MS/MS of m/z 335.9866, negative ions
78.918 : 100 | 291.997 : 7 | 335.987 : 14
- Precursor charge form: [M-H]-
- Which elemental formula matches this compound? C14H12BrNO4
- Which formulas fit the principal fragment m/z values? 291.997 C13H11BrNO2-
- Losses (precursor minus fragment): CO2 (carbon dioxide) to 291.997
- Putative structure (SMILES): o1cccc1CCC(=O)Nc1cc(Br)cc(C(=O)O)c1
- Which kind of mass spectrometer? Orbitrap ID-X
- Energy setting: NCE 20
